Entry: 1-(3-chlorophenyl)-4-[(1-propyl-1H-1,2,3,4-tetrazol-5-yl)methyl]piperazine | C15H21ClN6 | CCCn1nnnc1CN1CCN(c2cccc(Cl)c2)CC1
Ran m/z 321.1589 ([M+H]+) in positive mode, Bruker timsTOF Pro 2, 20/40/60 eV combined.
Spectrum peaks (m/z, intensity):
70.0663 2 C4H8N+
111.0006 6 C6H4Cl+
138.0115 15 C7H5ClN+
166.0428 22 C9H9ClN+
194.0612 10 C10H11ClN2+
209.0856 100 C11H14ClN2+
321.1604 2 C15H22ClN6+
